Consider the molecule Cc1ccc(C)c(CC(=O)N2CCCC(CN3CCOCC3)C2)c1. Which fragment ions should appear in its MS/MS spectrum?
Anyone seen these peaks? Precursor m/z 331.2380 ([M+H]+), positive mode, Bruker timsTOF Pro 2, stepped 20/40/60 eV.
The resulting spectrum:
strong (>30%): 331.2386 [C20H31N2O2+] 119.0861 [C9H11+]
medium (5-30%): 98.0969 [C6H12N+] 100.0761 [C5H10NO+] 185.1653 [C10H21N2O+] 91.0547 [C7H7+]
weak (<5%): 244.1702 [C16H22NO+] 117.0705 [C9H9+]
